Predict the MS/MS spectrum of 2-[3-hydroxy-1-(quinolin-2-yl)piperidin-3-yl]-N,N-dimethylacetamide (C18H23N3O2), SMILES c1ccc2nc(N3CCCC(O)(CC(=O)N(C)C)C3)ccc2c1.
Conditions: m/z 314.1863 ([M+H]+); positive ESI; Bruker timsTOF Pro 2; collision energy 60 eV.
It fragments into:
**+++ over 30%** 128.050 157.077
**++ 5 to 30%** 72.045 77.039 101.039 130.065 144.069 145.076 167.074 168.077 169.077 171.092 181.078 183.092 195.092 207.093 208.099 209.107 223.124
Collision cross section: 170.3
